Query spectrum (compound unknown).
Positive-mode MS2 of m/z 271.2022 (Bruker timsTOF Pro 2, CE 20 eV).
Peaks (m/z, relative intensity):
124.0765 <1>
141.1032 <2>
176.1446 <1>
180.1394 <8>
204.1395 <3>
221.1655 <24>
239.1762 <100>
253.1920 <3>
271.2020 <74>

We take [M+H]+, so the intact neutral weighs 271.2022 - 1.0073 = 270.1949 Da.
Exam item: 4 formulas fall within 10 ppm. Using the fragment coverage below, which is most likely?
C14H26N2O3 +2.1 ppm, 80%
C12H23FN6 -7.0 ppm, 18%
C7H23FN8O2 +7.9 ppm, 79%
Fragment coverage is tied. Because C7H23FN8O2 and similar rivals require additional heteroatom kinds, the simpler C14H26N2O3 is chosen (+2.1 ppm; RDBE 3).
The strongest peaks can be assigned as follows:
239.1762 C13H23N2O2+, loss of methanol (CH4O)
221.1655 C13H21N2O+, loss of CH6O2
180.1394 C11H18NO+, loss of C3H9NO2
Compound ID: 2-{3-hydroxy-1-[(1-methoxycyclopentyl)methyl]piperidin-3-yl}acetamide; molecular formula C14H26N2O3; SMILES COC1(CN2CCCC(O)(CC(N)=O)C2)CCCC1
